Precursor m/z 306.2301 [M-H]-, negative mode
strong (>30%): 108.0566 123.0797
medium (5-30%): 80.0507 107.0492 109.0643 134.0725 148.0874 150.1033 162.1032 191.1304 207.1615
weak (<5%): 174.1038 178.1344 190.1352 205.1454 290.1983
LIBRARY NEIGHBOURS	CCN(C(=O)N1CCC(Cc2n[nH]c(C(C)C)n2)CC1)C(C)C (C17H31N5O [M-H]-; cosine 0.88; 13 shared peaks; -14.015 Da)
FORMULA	C16H29N5O
GROUPS	urea; piperidine
SMILES	CC(C)c1nc(CC2CCN(C(=O)N(C)C(C)C)CC2)n[nH]1
INSTRUMENT	Bruker timsTOF Pro 2
COLLISION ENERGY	60 eV
CCS	187.0
